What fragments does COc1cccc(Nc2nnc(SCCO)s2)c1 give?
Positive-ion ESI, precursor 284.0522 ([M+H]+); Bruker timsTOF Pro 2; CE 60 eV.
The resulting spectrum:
77.0388;100
79.0417;20
91.0422;40
92.0262;56
93.0579;27
94.0654;32
95.0497;42
105.0455;28
106.0531;19
107.0498;23
118.0533;58
119.0603;31
122.0608;17
134.0480;28
138.0253;20
148.0640;40
149.0709;21
166.0197;28
181.0432;22
CCS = 163.7
